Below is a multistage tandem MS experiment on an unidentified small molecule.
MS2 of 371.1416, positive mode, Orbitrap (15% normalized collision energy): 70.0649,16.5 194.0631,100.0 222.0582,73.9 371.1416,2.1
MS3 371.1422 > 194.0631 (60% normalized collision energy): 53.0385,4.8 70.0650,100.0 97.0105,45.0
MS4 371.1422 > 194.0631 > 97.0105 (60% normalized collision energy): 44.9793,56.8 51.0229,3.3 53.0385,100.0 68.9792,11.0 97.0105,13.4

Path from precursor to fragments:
C20H23N2O3S+ -(C10H11NO2)-> C10H12NOS+ -(C5H7NO)-> C5H5S+
Adduct	[M+H-H2O]+
Formula	C20H24N2O4S
Smiles	COc1ccc(C(O)CNC(=O)C2CCCN2C(=O)Cc2cccs2)cc1
